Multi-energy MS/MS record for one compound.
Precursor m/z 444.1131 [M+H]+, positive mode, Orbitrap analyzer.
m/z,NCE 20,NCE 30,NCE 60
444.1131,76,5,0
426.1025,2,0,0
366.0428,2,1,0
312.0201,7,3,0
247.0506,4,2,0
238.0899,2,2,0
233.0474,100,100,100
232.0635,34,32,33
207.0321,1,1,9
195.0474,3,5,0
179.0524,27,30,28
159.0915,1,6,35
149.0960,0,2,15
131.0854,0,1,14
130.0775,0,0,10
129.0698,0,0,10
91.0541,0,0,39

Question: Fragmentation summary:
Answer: 233.0474 C12H10ClN2O+; 232.0635 C12H11ClN3+; 179.0524 C10H11OS+; 159.0915 C10H11N2+; 131.0854 C10H11+; 130.0775 C10H10+; 91.0541 C7H7+
Question: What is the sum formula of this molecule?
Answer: C22H22ClN3O3S
Question: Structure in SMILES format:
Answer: O=c1ccc(-c2ccc(Cl)cc2)nn1CCNS(=O)(=O)c1ccc2c(c1)CCCC2
